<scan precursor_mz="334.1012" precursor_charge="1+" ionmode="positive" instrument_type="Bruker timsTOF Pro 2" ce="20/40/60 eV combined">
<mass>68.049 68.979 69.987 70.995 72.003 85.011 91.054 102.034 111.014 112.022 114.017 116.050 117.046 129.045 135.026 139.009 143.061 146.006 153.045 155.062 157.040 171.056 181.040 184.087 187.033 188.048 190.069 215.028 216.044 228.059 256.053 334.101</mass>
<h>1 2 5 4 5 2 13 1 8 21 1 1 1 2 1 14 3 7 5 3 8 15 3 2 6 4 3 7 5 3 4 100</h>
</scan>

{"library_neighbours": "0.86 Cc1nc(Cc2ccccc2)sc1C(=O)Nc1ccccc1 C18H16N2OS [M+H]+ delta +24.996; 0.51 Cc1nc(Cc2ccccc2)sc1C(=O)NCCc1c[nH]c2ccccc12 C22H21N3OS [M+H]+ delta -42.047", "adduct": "[M+H]+", "formula": "C19H15N3OS", "fragments": "256.053 C13H10N3OS+; 215.028 C11H7N2OS+; 190.069 C11H12NS+; 187.033 C10H7N2S+; 139.009 C6H5NOS+; 112.022 C5H6NS+; 111.014 C5H5NS+; 91.054 C7H7+", "neutral_losses": "C6H6 (benzene) to 256.053", "smiles": "Cc1nc(Cc2ccccc2)sc1C(=O)Nc1cccc(C#N)c1"}
